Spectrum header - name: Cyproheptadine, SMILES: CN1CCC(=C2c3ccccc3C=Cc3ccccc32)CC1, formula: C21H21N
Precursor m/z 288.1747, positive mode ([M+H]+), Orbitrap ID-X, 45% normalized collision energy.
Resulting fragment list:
strong (>30%): 96.0807 191.0855 58.0650 70.0650
medium (5-30%): 82.0650 97.0885 44.0495 217.1013 196.1121 215.0856 110.0963 67.0541
